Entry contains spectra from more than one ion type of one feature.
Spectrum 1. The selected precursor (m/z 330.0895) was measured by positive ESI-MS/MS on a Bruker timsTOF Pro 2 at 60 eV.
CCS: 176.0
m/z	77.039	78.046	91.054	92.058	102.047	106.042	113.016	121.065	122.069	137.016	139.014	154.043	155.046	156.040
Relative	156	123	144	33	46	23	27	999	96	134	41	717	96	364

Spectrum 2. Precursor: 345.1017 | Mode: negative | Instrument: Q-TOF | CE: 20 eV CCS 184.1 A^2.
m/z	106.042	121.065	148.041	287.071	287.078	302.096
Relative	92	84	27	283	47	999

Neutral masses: 346.1088 from 330.0895 as [M+H-NH3]+, 346.1090 from 345.1017 as [M-H]-.
1. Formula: C18H19ClN2O3
2. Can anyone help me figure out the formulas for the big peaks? from the [M-H]- precursor, 302.096 C17H17ClNO2-, 287.071 C16H14ClNO2-, 121.065 C8H9O-
3. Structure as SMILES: COc1ccc(CC(=O)NC(C)(C(N)=O)c2cccc(Cl)c2)cc1
4. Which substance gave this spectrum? 2-(3-chlorophenyl)-2-[2-(4-methoxyphenyl)acetamido]propanamide
